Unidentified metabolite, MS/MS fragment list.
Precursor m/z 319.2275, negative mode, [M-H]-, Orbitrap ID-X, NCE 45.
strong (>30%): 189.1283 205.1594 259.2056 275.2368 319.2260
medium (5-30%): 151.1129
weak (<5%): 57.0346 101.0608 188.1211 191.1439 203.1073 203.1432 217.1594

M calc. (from [M-H]-): 319.2275 + 1.0073 = 320.2348 Da
7 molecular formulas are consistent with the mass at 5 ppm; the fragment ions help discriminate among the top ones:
C20H32O3 -1.2 ppm, 100%
C15H33ClN4O +1.5 ppm, 30%
C14H33N4O2P +2.1 ppm, 59%
C13H32N6OS -3.3 ppm, 4%
C13H29FN6O2 +3.7 ppm, 80%
The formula C20H32O3 best accounts for the observed fragments, at -1.2 ppm and RDBE 5.
My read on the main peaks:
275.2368 C19H31O-, loss of carbon dioxide (CO2)
259.2056 C18H27O-, loss of acetic acid (C2H4O2)
217.1594 C15H21O-, loss of C5H10O2
205.1594 C14H21O-, loss of C6H10O2
191.1439 C13H19O-, loss of C7H12O2
189.1283 C13H17O-, loss of C7H14O2
151.1129 C10H15O-, loss of C10H16O2
Annotation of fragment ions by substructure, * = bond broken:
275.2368 *CC(C)CCC1C(C)=CC(=O)C2C(C)(C)CCCC12C
259.2056 *C(C)CCC1C(C)=CC(=O)C2C(C)(C)CCCC12C
217.1594 *CC1C(C)=CC(=O)C2C(C)(C)CCCC12C
205.1594 *C1C(C)=CC(=O)C2C(C)(C)CCCC12C
The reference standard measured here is 6-Oxocativic acid, C20H32O3, CC1=CC(=O)C2C(C)(C)CCCC2(C)C1CCC(C)CC(=O)O.
What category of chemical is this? Diterpenoids
